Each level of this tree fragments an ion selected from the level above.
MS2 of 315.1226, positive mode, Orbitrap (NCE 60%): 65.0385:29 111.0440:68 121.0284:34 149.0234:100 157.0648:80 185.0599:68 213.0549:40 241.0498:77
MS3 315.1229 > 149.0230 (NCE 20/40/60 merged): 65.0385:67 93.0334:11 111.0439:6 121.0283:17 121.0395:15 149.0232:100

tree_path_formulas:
C18H19O5+ -(C10H14O2)-> C8H5O3+
adduct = [M+H]+
formula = C18H18O5
smiles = O=C(c1ccc(OCC)c(OCC)c1)c1ccccc1C(=O)O
